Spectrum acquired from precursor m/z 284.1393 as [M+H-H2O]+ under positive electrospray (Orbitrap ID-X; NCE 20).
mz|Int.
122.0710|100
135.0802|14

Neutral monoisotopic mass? 301.1426
What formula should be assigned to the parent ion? C16H18N3O2+
Fragmentation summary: 135.0802 C9H11O+, 122.0710 C6H8N3+
Q: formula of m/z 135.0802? C9H11O+
Product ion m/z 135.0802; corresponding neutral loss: C7H7N3O
Formula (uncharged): C16H19N3O3
Index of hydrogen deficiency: 9
Which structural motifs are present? phenol; urea; benzene ring
Tentative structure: c1cc2c(cc1O)CN(C(=O)Nc1c(C)noc1CC)CC2
